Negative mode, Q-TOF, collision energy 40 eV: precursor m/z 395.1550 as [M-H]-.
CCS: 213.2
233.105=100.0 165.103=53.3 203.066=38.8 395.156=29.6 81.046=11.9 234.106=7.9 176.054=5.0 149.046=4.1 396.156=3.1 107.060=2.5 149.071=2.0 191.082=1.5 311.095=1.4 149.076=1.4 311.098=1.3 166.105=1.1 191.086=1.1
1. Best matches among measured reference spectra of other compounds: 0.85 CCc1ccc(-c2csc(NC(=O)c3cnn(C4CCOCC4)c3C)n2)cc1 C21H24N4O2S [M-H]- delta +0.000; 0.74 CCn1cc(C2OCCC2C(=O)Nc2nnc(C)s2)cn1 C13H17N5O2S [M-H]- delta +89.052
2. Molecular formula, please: C21H24N4O2S
3. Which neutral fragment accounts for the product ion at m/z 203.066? C10H12N2O2
4. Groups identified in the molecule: amide; benzene ring; pyrazole; thiazole
5. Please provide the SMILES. Cc1ccc(-c2nc(NC(=O)c3cnn(C4CCOCC4)c3C)sc2C)cc1
